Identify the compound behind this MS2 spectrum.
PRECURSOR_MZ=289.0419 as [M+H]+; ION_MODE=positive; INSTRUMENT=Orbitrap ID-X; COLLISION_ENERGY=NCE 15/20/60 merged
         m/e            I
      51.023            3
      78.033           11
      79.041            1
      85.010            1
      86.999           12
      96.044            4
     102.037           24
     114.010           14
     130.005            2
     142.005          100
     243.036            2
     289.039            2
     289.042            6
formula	C11H13ClN2O3S
smiles	Cn1cc(Cl)cc1C(=O)NC1(C(=O)O)CCSC1
